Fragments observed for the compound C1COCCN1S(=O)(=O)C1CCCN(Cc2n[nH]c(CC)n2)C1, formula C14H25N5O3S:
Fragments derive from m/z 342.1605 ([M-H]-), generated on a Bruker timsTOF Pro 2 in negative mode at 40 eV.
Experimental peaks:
- above 30% of base peak: 150.0232 [C4H8NO3S-]
- 5-30%: 63.9630 [O2S-], 64.9710 [HO2S-], 109.0651, 125.0830 [C5H9N4-], 191.1311 [C10H15N4-]
